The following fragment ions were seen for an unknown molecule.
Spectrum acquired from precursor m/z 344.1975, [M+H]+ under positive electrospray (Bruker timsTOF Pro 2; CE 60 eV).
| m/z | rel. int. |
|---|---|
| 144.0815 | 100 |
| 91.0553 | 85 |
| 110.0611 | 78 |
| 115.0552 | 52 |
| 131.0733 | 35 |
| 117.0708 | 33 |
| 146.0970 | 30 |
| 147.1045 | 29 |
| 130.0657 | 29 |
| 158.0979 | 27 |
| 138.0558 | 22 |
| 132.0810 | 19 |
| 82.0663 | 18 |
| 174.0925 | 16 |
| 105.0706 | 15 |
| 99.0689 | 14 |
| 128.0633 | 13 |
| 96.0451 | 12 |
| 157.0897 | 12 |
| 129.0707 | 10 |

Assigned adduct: [M+H]+. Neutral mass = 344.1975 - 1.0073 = 343.1902 Da.
40 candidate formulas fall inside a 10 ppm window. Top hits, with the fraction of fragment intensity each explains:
C12H25N9OS -0.2 ppm, 100%
C19H25N3O3 +1.8 ppm, 100%
C13H26N7O2P +4.8 ppm, 100%
Result: C19H25N3O3 (+1.8 ppm, RDBE 9). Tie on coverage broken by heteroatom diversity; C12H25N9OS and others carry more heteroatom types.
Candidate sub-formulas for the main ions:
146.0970 C10H12N+, loss of C9H14N2O3
144.0815 C10H10N+, loss of C9H16N2O3
131.0733 C9H9N+, loss of C10H17N2O3
117.0708 C9H9+, loss of C10H17N3O3
115.0552 C9H7+, loss of C10H19N3O3
110.0611 C6H8NO+, loss of C13H18N2O2
91.0553 C7H7+, loss of C12H19N3O3; benzyl/tropylium
Explained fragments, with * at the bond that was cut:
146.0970 *CCN(C)C(*)c1ccccc1
144.0815 *CCN(C)C(*)c1ccccc1
131.0733 *CN(C)C(*)c1ccccc1
110.0611 *Cc1c(C)noc1C
The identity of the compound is Cc1noc(C)c1CC(=O)NCC1OCCN(C)C1c1ccccc1, formula C19H25N3O3.
Exact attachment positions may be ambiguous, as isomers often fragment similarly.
